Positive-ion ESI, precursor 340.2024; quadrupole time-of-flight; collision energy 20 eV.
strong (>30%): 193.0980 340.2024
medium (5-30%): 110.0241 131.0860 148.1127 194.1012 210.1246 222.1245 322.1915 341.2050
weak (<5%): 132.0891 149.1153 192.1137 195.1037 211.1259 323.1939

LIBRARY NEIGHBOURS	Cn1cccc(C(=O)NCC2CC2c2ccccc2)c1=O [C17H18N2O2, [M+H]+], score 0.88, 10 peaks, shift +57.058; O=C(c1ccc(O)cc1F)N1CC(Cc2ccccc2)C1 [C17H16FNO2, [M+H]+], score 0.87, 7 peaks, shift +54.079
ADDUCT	[M+H]+
FORMULA	C20H25N3O2
SMILES	Cc1ccccc1C1CC1NC(=O)c1c(C)nc(C(C)(C)C)[nH]c1=O
